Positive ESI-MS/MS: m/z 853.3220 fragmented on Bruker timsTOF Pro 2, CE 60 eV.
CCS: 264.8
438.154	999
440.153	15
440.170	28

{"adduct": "[2M+Na]+", "formula": "C23H21N5O3", "fragments": "438.154 C23H21N5NaO3+"}
